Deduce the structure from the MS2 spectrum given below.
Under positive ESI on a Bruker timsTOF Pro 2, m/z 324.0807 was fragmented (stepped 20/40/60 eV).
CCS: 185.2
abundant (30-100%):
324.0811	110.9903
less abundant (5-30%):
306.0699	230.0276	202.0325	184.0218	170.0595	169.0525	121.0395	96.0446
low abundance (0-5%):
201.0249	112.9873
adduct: [M+H]+
formula: C17H13N3O2S
smiles: c1(C(=O)Nc2cccc(C(=O)Nc3cccnc3)c2)cccs1
name: N-{3-[(pyridin-3-yl)carbamoyl]phenyl}thiophene-2-carboxamide
